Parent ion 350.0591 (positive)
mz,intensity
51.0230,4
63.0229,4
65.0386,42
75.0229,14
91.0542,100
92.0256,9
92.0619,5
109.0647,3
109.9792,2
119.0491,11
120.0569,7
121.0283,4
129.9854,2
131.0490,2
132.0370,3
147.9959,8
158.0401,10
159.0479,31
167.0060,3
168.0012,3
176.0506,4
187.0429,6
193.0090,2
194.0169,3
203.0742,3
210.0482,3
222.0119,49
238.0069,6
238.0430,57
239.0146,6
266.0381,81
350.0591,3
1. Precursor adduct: [M+H]+
2. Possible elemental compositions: C17H13ClFNO4 (+0.3 ppm), C14H15F3NO2PS (+1.4 ppm), C12H14Cl2FN5O2 (+2.8 ppm); 52 CHNOPSFCl formulas within 5 ppm
3. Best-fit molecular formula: C17H13ClFNO4
4. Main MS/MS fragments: 266.0381 C13H10ClFNO2+, 238.0430 C12H10ClFNO+, 222.0119 C11H6ClFNO+, 91.0542 C7H7+, 65.0386 C5H5+
5. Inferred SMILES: C#CCOC(=O)C(C)Oc1ccc(Oc2ncc(Cl)cc2F)cc1
6. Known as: Clodinafop-Propargyl
7. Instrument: Orbitrap ID-X, MSn scans merged into one pseudo-MS2
8. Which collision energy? merged NCE 20/30/40/60
